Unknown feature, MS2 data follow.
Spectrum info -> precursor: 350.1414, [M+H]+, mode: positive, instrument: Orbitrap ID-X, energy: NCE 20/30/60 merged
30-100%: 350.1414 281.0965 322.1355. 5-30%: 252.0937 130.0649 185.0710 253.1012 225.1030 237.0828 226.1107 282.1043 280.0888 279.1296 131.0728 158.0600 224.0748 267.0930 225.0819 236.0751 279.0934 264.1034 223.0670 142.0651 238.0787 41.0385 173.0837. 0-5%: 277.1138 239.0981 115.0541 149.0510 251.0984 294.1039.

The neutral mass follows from [M+H]+ as 350.1414 - 1.0073 = 349.1341 Da.
Even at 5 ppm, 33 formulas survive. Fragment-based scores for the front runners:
C13H24ClN5O2S +0.6 ppm, 82%
C19H16FN5O +0.7 ppm, 98%
C12H24N5O3PS +1.1 ppm, 91%
C9H25FN5O4PS -2.2 ppm, 89%
C11H20FN7O3S +2.5 ppm, 90%
Given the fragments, C19H16FN5O is the most plausible formula (+0.7 ppm; RDBE 14).
Going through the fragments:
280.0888 C16H11FN3O+, loss of C3H6N2
252.0937 C15H11FN3+, loss of C4H6N2O
158.0600 C10H8NO+, loss of C9H9FN4
142.0651 C10H8N+, loss of C9H9FN4O
130.0649 C9H8N+, loss of C10H9FN4O
Assigned: CFMTI / C19H16FN5O / Cc1c(-c2ccc3c(c2)CN(C2CC2)C3=O)nnn1-c1cccnc1F
Be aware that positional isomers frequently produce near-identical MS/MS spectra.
